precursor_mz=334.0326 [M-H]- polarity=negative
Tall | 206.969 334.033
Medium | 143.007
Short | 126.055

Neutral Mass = 335.0394
Formula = C13H15ClFNO4S
Smiles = Fc1cc(Cl)c(S(=O)(=O)N2CCCCC2C(=O)O)cc1C
Name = 1-(2-chloro-4-fluoro-5-methylbenzenesulfonyl)piperidine-2-carboxylic acid
Instrument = Bruker timsTOF Pro 2
Collision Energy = 20/40/60 eV combined
Ccs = 168.1
